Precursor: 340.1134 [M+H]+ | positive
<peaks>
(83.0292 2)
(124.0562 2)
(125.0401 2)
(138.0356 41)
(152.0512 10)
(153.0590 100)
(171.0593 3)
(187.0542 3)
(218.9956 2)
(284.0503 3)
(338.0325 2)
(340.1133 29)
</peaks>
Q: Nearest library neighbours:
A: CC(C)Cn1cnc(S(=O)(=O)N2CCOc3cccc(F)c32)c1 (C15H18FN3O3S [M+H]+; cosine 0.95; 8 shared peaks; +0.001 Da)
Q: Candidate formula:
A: C15H18FN3O3S
Q: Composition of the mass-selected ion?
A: C15H19FN3O3S+
Q: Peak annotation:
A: 152.0512 C8H7FNO+; 138.0356 C7H5FNO+
Q: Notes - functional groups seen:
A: aniline nitrogen, sulfonamide, benzene ring, imidazole, aryl fluoride
Q: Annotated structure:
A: CCC(C)n1cnc(S(=O)(=O)N2CCOc3cccc(F)c32)c1
Q: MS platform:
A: Bruker timsTOF Pro 2
Q: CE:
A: stepped 20/40/60 eV
Q: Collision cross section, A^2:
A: 175.6
